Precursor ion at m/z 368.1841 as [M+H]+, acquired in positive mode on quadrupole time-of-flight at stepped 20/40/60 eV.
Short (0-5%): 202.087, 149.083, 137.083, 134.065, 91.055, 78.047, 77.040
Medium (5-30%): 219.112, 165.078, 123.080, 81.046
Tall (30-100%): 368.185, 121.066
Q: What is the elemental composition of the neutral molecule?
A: C18H21N7O2
Q: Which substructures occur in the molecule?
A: amide; methoxy; benzene ring; pyrimidine
Q: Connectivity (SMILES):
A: COc1ccc(Cn2nnc(C(=O)NCc3cnc(C)nc3N)c2C)cc1
